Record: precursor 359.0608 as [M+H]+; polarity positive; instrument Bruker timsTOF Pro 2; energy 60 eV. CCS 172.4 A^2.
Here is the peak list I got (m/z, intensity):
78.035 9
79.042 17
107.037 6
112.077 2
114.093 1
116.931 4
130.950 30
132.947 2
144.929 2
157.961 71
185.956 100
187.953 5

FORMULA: C14H19BrN2O4
SMILES: Cn1cc(Br)cc1C(=O)N(CCC(=O)O)CC1CCCO1
